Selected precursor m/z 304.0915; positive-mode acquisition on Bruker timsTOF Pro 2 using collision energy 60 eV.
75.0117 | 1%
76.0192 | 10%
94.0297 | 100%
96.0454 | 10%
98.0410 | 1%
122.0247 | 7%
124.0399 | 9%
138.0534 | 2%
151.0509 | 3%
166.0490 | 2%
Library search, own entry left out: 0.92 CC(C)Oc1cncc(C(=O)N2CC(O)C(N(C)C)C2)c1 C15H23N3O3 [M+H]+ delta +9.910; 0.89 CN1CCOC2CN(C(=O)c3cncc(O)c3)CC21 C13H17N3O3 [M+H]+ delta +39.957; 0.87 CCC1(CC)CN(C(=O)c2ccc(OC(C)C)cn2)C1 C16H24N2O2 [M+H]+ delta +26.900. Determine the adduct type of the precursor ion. [M+H]+. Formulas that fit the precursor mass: C12H12F3N3O3 (+3.8 ppm), C14H13N3O5 (-4.3 ppm), C16H15FNO2P (+5.9 ppm), C10H17N5O2S2 (+6.1 ppm), C20H14ClN (+9.1 ppm); 49 CHNOPSFCl formulas within 10 ppm. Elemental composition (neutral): C12H12F3N3O3. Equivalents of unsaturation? 7. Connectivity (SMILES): NC(=O)C1CN(C(=O)c2cncc(O)c2)CC1C(F)(F)F. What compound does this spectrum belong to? (3S,4S)-1-(5-hydroxypyridine-3-carbonyl)-4-(trifluoromethyl)pyrrolidine-3-carboxamide.
